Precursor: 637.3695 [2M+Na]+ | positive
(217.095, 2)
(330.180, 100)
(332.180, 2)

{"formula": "C16H25N3O3", "precursor_ion": "C32H50N6NaO6+", "fragments": "330.180 C16H25N3NaO3+", "smiles": "C1CCCCC1n1cc(C(=O)NC(C(=O)O)C(C)(C)C)cn1", "instrument": "Bruker timsTOF Pro 2", "collision_energy": "40 eV", "ccs": "270.3"}
